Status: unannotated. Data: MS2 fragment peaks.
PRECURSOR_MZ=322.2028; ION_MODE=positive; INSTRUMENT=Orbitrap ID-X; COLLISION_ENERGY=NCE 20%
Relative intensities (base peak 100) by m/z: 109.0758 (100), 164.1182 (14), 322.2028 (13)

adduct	[M+H]+
neutral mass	321.1953
precursor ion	C19H24N5+
fragments	164.1182 C9H14N3+; 109.0758 C6H9N2+
formula	C19H23N5
rdbe	11
groups	tertiary amine; benzene ring; imidazole; pyrazole
smiles	Cc1nn(C)cc1CN1CC(n2c(C3CC3)nc3ccccc32)C1
